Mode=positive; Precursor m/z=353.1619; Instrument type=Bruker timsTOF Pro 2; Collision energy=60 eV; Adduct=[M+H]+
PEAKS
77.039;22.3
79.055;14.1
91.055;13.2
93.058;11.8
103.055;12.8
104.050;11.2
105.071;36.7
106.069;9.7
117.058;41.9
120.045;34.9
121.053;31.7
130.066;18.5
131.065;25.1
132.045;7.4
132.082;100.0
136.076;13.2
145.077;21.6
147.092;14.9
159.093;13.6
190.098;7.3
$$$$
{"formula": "C19H20N4O3", "smiles": "COc1ccccc1NC(=O)Cn1c(=O)ncn1-c1cc(C)ccc1C"}
